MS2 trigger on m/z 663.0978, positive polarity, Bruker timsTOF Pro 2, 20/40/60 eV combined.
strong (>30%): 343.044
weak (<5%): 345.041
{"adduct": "[2M+Na]+", "formula": "C13H12ClF3N2O2"}
